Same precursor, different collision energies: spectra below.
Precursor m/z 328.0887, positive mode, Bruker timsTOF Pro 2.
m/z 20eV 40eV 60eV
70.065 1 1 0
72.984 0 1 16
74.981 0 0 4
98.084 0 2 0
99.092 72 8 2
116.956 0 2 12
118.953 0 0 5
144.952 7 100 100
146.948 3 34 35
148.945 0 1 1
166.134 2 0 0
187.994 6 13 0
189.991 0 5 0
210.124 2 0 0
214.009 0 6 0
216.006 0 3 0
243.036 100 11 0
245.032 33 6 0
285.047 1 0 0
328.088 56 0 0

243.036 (C10H12ClN2OS+) rules the low-energy spectrum, and 144.952 (C5H2ClOS+) rules the high-energy one.
{"adduct": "[M+H]+", "fragments": "243.036 C10H12ClN2OS+; 187.994 C7H7ClNOS+; 144.952 C5H2ClOS+; 116.956 C4H2ClS+; 99.092 C5H11N2+", "formula": "C14H18ClN3O2S", "smiles": "O=C(CN1CCN(C(=O)c2ccc(Cl)s2)CC1)NC1CC1"}
